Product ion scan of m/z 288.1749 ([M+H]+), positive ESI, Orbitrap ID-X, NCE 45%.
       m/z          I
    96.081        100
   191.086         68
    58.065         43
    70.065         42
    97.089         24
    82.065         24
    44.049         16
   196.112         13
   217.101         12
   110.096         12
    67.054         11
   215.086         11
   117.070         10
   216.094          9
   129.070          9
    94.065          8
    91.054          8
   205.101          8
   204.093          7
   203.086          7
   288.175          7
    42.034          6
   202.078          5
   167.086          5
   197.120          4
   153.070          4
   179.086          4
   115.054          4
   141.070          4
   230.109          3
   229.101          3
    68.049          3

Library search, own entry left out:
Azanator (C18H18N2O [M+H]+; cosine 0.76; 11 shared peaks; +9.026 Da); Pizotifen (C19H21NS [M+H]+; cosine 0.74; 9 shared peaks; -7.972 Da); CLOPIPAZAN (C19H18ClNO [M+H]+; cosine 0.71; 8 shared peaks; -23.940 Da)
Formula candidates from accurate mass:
C21H21N (+0.8 ppm), C8H20F3N7O (-1.8 ppm), C11H19F2N7 (+2.2 ppm), C18H22FNO (-3.2 ppm), C10H24ClF2N5 (-4.2 ppm); 7 CHNOPSFCl formulas within 5 ppm
So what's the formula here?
C21H21N
Annotated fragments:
191.086 C15H11+, 97.089 C6H11N+, 96.081 C6H10N+, 70.065 C4H8N+, 58.065 C3H8N+
Can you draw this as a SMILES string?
CN1CCC(=C2c3ccccc3C=Cc3ccccc32)CC1
Molecule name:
Cyproheptadine
